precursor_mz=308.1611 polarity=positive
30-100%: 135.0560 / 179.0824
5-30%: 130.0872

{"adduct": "[M+H]+", "formula": "C15H21N3O4", "fragments": "179.0824 C9H11N2O2+; 135.0560 C7H7N2O+; 130.0872 C6H12NO2+", "smiles": "CC1Cc2c(C(=O)N3CC4(COCCO4)C3)n[nH]c2C(C)O1", "instrument": "Bruker timsTOF Pro 2", "collision_energy": "40 eV", "ccs": "173.1"}
